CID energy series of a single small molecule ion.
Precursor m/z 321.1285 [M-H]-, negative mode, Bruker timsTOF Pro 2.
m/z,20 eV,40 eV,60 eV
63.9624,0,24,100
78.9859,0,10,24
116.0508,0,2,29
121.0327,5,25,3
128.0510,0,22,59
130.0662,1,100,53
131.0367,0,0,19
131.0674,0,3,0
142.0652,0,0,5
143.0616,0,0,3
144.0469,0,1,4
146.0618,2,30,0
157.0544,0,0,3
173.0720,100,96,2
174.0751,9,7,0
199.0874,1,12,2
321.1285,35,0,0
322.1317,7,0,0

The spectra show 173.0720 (C10H9N2O-) as the strongest signal at low energy, with 63.9624 (O2S-) taking its place at high energy.
1. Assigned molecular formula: C16H22N2O3S
2. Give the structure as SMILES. c12ccccc1c(CC(=O)NCCS(=O)(=O)C(C)(C)C)c[nH]2
